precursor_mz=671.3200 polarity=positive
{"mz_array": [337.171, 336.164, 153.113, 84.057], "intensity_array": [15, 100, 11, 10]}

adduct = [2M+H]+
neutral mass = 335.1558
formula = C16H19F2N5O
fragments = 153.113 C7H13N4+; 84.057 C3H6N3+
smiles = C1CCC(c2nncn2C)N1C(=O)NCCc1cccc(F)c1F
instrument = Bruker timsTOF Pro 2
collision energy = stepped 20/40/60 eV
ccs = 231.5
